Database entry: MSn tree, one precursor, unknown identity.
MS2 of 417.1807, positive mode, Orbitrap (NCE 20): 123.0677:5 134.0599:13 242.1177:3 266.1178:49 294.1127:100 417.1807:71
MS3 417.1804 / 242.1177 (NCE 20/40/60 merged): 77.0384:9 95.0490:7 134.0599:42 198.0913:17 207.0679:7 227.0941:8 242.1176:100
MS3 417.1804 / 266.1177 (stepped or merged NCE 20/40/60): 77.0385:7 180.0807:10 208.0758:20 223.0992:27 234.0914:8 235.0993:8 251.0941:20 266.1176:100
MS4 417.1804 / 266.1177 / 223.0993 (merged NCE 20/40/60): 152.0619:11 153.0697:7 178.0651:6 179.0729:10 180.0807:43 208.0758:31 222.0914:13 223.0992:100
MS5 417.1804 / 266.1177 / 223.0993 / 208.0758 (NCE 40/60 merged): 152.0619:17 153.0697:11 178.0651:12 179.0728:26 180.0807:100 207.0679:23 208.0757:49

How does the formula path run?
C25H25N2O4+, minus C10H9NO2 gives C15H16NO2+
C25H25N2O4+, minus C8H9NO2 gives C17H16NO2+, minus C2H3O gives C15H13NO+, minus CH3 gives C14H10NO+
1. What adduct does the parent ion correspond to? [M+H]+
2. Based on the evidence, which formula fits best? C25H24N2O4
3. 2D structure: C1(=O)C(Nc2ccc(OC)cc2)=CC(c2cccc(OC)c2)N1c1ccc(OC)cc1
4. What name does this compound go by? 5-(3-methoxyphenyl)-1-(4-methoxyphenyl)-3-[(4-methoxyphenyl)amino]-1,5-dihydro-2H-pyrrol-2-one
